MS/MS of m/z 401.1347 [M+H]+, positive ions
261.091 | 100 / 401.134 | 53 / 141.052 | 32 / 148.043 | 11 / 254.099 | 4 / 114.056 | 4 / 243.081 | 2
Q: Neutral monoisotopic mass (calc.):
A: 400.1268
Q: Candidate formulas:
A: C18H22F2N2O4S (+1.5 ppm), C17H20N8S2 (+5.5 ppm), C8H24Cl2F2N10S (+5.7 ppm), C15H22FN6O2PS (+6.9 ppm), C22H22FO4P (+8.6 ppm); 169 CHNOPSFCl formulas within 10 ppm
Q: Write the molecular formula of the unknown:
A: C18H22F2N2O4S
Q: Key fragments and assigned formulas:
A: 254.099 C13H14F2NO2+; 148.043 C5H10NO2S+; 141.052 C8H7F2+
Q: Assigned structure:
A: CC(c1ccc(F)c(F)c1)N(C)C(=O)C1CC(=O)N(C2CCS(=O)(=O)C2)C1
Q: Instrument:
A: Bruker timsTOF Pro 2
Q: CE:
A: 20 eV
Q: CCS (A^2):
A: 190.8
